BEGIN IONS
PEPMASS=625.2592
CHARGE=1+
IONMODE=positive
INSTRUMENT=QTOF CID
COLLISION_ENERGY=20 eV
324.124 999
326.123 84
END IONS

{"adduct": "[2M+Na]+", "formula": "C14H23NO4S"}
